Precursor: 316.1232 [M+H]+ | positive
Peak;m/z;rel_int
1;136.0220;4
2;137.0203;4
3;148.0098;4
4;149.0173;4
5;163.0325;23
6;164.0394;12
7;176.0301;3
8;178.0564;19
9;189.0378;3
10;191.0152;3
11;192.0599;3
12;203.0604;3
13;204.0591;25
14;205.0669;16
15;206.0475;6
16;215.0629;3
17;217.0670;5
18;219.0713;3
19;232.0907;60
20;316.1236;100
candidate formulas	C15H17N5OS (+1.7 ppm), C11H25NO5S2 (-4.7 ppm), C12H15F2N5O3 (+5.2 ppm), C12H27ClNO2PS (-9.3 ppm); 43 CHNOPSFCl formulas within 10 ppm
formula	C15H17N5OS
fragments	232.0907 C12H14N3S+, 215.0629 C12H11N2S+, 204.0591 C10H10N3S+, 164.0394 C8H8N2S+, 163.0325 C8H7N2S+, 149.0173 C7H5N2S+, 148.0098 C7H4N2S+
rdbe	10
smiles	CCc1cc2c(N3CCCC3c3nc(C)no3)ncnc2s1
instrument	Bruker timsTOF Pro 2
collision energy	20/40/60 eV combined
ccs	174.0
